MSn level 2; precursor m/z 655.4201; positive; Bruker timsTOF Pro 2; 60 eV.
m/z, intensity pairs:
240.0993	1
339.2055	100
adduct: [2M+Na]+
formula: C19H28N2O2
precursor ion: C38H56N4NaO4+
fragments: 339.2055 C19H28N2NaO2+
rdbe: 7
name: 3-(cyclobutylmethyl)-3-methyl-1-[(4-phenyloxan-4-yl)methyl]urea
smiles: CN(CC1CCC1)C(=O)NCC1(c2ccccc2)CCOCC1
